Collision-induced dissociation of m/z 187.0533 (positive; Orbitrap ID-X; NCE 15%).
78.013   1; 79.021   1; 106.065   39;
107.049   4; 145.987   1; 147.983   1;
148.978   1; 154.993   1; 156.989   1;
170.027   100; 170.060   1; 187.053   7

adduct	[M+H]+
formula	C7H10N2O2S
groups	primary amine; sulfonamide; benzene ring
smiles	NCc1ccc(S(N)(=O)=O)cc1
name	mafenide
